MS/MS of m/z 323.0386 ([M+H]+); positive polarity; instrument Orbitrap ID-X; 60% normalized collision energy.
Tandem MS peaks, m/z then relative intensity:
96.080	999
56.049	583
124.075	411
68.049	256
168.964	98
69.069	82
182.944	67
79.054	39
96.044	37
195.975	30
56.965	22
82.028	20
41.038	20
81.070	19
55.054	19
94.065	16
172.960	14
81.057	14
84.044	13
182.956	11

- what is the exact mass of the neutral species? 322.0317
- Calculated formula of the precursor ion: C14H16BrN2O2+
- What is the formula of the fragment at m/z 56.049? C3H6N+
- State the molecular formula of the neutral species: C14H15BrN2O2
- Which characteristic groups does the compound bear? amide, lactam, benzene ring, aryl bromide
- Structure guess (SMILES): O=C1CC(NC(=O)c2ccc(Br)cc2)CN1C1CC1
